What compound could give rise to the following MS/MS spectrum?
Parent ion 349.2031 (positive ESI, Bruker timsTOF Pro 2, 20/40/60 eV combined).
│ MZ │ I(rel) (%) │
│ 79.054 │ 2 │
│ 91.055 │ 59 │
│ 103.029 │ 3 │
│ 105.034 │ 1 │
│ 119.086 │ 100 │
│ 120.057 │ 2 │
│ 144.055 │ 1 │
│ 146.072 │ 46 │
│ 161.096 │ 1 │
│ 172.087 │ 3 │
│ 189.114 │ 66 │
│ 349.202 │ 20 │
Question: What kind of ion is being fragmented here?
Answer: [M+H]+
Question: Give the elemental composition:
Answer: C21H24N4O
Question: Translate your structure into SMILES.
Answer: CC(C)(CC(=O)N1CCN(c2cc(C#N)ccn2)CC1)c1ccccc1
